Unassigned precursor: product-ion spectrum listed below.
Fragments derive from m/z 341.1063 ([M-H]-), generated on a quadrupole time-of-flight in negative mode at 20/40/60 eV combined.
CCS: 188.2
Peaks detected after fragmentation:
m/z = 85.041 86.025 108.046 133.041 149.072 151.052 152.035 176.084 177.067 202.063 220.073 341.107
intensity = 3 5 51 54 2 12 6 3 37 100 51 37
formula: C17H15FN4O3
groups: amide, benzene ring, pyridine, aryl fluoride
smiles: c1cc(C(=O)NC(C)c2nc(-c3cccc(F)c3)no2)c(=O)[nH]c1C
